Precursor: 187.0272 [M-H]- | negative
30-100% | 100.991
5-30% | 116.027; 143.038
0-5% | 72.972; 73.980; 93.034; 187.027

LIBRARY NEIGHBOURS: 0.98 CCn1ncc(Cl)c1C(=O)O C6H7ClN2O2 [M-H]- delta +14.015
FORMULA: C7H9ClN2O2
PRECURSOR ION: C7H8ClN2O2-
NEUTRAL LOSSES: CO2 (carbon dioxide) to 143.038
RDBE: 4
GROUPS: carboxylic acid, pyrazole, aryl chloride
SMILES: c1(C(=O)O)c(Cl)cnn1C(C)C
INSTRUMENT: Orbitrap ID-X
COLLISION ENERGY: 20% (normalized)
